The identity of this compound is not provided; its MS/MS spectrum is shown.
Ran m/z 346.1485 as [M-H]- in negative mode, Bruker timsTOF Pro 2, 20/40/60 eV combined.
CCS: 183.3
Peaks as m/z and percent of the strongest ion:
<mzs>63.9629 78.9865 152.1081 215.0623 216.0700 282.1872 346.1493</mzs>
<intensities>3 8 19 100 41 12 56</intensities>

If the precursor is [M-H]-, then M = 346.1485 + 1.0073 = 347.1558 Da.
Considering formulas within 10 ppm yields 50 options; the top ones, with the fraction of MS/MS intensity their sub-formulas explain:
C19H25NO3S +0.8 ppm, 100%
C9H23F2N7O3S +1.9 ppm, 100%
C16H26FNO4S -2.5 ppm, 100%
C14H25F4NO2S +4.5 ppm, 100%
Parsimony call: C19H25NO3S (+0.8 ppm, RDBE 8) beats C9H23F2N7O3S, which covers the fragments equally but needs more heteroatom kinds.
Top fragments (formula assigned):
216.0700 C9H14NO3S-, loss of C10H10
215.0623 C9H13NO3S-, loss of C10H11
152.1081 C9H14NO-, loss of C10H10O2S
78.9865 CH3O2S-, loss of C18H21NO
63.9629 O2S-, loss of C19H24NO
The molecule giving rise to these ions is O=C(CS(=O)(=O)C1CCCc2ccccc21)NC(C1CC1)C1CC1 (C19H25NO3S).
